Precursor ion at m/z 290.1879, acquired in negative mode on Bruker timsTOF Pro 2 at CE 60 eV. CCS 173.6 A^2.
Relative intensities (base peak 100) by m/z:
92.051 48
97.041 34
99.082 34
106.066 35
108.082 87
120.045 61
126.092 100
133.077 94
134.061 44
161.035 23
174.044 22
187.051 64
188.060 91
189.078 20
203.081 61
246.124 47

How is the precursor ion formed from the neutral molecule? [M-H]-
What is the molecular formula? C16H25N3O2
Functional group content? amide, lactam, piperazine
Molecule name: 3-(2-methylpropyl)-4-[2-(propan-2-yl)-1H-pyrrole-3-carbonyl]piperazin-2-one
Structure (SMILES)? CC(C)CC1C(=O)NCCN1C(=O)c1cc[nH]c1C(C)C
